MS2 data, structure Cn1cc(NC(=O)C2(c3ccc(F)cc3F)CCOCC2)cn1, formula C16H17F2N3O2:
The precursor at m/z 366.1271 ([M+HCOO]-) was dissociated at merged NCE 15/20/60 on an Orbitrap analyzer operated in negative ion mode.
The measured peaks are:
44.9977 7
220.0782 4 C12H11FNO2-
300.1147 100 C16H15FN3O2-
318.1254 21
320.1206 7 C16H16F2N3O2-
